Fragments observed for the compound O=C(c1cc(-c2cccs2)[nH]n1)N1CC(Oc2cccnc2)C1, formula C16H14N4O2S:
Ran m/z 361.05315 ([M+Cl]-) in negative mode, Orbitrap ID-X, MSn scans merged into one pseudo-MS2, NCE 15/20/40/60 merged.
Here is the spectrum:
41.99833 26 CNO-
66.03480 94 C4H4N-
94.02969 999 C5H4NO-
230.03923 229 C11H8N3OS-
325.07629 358 C16H13N4O2S-
